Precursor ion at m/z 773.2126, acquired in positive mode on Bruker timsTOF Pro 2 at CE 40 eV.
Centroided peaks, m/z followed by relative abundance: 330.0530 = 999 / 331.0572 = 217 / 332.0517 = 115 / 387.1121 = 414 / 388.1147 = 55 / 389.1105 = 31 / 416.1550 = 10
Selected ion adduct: [2M+H]+. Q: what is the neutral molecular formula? C20H19ClN2O4. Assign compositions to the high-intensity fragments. 330.0530 C17H13ClNO4+. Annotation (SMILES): c1cc(NC(=O)Cc2cc(Cl)c3c(c2)OCCO3)cc(C(=O)NC2CC2)c1.
